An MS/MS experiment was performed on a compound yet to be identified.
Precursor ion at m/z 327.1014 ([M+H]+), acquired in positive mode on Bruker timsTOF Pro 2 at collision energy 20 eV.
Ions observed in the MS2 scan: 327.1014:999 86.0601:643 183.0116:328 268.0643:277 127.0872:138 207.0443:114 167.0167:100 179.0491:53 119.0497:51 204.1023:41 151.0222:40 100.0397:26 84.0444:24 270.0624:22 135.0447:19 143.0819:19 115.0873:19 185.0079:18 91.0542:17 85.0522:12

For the [M+H]+ case the neutral comes to 327.1014 - 1.0073 = 326.0941 Da.
Mass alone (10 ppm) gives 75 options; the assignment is C14H18N2O5S, error +1.5 ppm, RDBE 7.
Top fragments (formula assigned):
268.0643 C12H14NO4S+, loss of C2H5NO
183.0116 C8H7O3S+, loss of C6H12N2O2
167.0167 C8H7O2S+, loss of C6H12N2O3
151.0222 C8H7OS+, loss of C6H12N2O4
127.0872 C6H11N2O+, loss of C8H8O4S
119.0497 C8H7O+, loss of C6H12N2O4S
86.0601 C4H8NO+, loss of C10H11NO4S
Explained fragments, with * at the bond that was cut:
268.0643 *C1CN(S(=O)(=O)c2cccc3c2OCC3)CCO1
183.0116 *S(=O)(=O)c1cccc2c1OCC2
119.0497 *c1cccc2c1OCC2
Assigned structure CNC(=O)C1CN(S(=O)(=O)c2cccc3c2OCC3)CCO1; molecular formula C14H18N2O5S.
